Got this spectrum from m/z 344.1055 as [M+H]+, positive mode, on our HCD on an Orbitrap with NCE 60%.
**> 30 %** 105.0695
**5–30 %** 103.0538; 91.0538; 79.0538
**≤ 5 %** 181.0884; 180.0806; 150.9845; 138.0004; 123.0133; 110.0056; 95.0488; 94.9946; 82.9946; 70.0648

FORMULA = C17H17N3O3S
SMILES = CCOC(=O)c1sc(C)c2c(=O)n(CCc3ccccc3)nnc12
